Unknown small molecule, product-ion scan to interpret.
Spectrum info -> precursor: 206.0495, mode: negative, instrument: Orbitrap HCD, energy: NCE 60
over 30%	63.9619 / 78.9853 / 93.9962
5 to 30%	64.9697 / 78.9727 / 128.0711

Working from [M-H]-: M = 206.0495 + 1.0073 = 207.0568 Da.
Of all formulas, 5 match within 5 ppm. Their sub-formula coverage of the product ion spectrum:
C5H7F2N5O2 0.0 ppm, 0%
C7H13NO4S +1.2 ppm, 100%
C10H10ClN3 +2.2 ppm, 0%
C6H11FN3O2P -2.5 ppm, 12%
C7H11ClFN3O -3.3 ppm, 0%
Flag: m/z 63.9619 has no C6H11FN3O2P-derived formula; C7H13NO4S gives O2S-.
Fragments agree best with C7H13NO4S, which has 2 rings plus double bonds and a +1.2 ppm error.
The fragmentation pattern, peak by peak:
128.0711 C6H10NO2-, loss of CH2O2S
93.9962 CH4NO2S-, loss of C6H8O2
78.9853 CH3O2S-, loss of C6H9NO2
78.9727 HNO2S-, loss of C7H11O2
64.9697 HO2S-, loss of C7H11NO2
63.9619 O2S-, loss of C7H12NO2
Portions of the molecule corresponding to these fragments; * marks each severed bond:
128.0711 *N1CCC(C(=O)O)CC1
93.9962 *N(*)S(C)(=O)=O
78.9853 *S(C)(=O)=O
Identified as CS(=O)(=O)N1CCC(C(=O)O)CC1 (molecular formula C7H13NO4S).
